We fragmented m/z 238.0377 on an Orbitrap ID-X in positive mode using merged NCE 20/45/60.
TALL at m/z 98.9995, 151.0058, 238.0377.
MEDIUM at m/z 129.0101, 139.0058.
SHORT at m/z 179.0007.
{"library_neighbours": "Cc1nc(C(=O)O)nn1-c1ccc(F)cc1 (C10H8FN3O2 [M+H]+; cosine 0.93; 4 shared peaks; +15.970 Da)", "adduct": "[M+H]+", "formula": "C10H8ClN3O2", "smiles": "Cc1nc(C(=O)O)nn1-c1ccccc1Cl", "name": "1-(2-chlorophenyl)-5-methyl-1H-1,2,4-triazole-3-carboxylic acid"}
